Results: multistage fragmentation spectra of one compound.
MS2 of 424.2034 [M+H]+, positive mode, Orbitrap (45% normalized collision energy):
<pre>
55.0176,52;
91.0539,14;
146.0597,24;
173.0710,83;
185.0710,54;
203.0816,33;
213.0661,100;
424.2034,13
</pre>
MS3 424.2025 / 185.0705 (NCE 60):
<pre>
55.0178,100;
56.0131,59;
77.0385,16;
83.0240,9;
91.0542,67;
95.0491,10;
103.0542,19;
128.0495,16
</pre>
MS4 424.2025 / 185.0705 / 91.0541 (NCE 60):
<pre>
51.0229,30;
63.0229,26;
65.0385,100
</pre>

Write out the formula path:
C27H26N3O2+, minus C16H17NO gives C11H9N2O+, minus C4H2N2O gives C7H7+
- Formula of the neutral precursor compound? C27H25N3O2
- Structure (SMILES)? O=C(Cn1cnc(-c2ccccc2)cc1=O)NCCC(c1ccccc1)c1ccccc1
